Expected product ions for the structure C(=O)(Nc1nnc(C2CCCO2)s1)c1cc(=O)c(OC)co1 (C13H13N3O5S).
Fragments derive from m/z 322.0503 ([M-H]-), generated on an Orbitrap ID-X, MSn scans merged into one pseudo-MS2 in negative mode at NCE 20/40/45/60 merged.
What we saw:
peak_list = {41.9983: (3, "CNO-"), 65.0032: (3, "C4HO-"), 65.0144: 8, 79.0063: 3, 82.0059: (51, "C4H2O2-"), 106.0173: 16, 110.0008: (37, "C5H2O3-"), 122.0122: 4, 125.0241: (15, "C6H5O3-"), 150.0069: 7, 178.0017: 45, 193.0251: 100, 279.0316: 4, 322.0491: (72, "C13H12N3O5S-")}
